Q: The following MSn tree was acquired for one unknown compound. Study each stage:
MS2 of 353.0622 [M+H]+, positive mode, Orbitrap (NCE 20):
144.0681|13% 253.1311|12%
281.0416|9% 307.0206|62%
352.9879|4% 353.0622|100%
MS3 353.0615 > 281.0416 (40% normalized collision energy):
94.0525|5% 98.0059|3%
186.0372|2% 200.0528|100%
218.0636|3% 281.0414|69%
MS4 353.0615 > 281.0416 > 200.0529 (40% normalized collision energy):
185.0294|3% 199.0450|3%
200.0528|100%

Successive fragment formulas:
C15H17N2O4S2+ -(C3H4O2)-> C12H13N2O2S2+ -(H3NO2S)-> C12H10NS+
FORMULA: C15H16N2O4S2
NAME: ethyl {4-[(3-methylphenyl)sulfanyl]-3-pyridinyl}sulfonylcarbamate
SMILES: O=C(NS(=O)(=O)c1cnccc1Sc1cccc(C)c1)OCC
